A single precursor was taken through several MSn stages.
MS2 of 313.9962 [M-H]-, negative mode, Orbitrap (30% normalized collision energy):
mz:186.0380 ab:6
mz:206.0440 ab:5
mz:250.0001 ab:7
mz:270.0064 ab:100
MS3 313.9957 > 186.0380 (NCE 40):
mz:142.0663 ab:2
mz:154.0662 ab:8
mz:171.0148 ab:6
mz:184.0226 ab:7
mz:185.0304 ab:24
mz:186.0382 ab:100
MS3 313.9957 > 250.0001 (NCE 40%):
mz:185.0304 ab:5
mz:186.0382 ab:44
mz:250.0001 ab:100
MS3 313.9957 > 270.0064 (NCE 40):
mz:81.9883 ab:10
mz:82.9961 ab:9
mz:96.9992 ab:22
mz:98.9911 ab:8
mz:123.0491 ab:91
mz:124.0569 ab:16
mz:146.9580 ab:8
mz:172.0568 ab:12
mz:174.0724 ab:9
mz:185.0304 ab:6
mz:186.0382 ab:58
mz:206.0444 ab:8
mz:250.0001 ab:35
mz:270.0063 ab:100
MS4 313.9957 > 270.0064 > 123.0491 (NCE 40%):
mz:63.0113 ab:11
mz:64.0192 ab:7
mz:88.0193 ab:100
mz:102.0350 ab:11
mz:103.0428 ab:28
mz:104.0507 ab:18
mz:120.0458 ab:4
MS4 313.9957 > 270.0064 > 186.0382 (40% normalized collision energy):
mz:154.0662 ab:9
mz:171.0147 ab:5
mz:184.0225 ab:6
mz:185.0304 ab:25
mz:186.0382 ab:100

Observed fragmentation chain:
C12H9FNO4S2- -(CHFO2)-> C11H8NO2S2-
C12H9FNO4S2- -(CO2)-> C11H9FNO2S2- -(C4H3O2S2)-> C7H6FN-
So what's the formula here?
C12H10FNO4S2
Proposed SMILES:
c1(C)ccc(F)c(NS(=O)(=O)c2ccsc2)c1C(=O)O
